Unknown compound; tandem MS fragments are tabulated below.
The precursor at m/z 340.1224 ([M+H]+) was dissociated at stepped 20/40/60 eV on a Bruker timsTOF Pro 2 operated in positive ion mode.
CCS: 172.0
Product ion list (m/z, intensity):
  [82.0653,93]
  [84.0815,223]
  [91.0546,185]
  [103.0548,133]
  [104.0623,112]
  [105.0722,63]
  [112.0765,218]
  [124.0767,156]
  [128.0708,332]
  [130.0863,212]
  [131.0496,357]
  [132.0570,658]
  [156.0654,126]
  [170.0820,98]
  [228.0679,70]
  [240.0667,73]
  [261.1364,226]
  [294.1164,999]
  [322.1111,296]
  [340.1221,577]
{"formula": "C16H21NO5S", "groups": "carboxylic acid; amide; benzene ring; piperidine", "smiles": "CS(=O)(=O)C(Cc1ccccc1)C(=O)N1CCC(C(=O)O)CC1"}
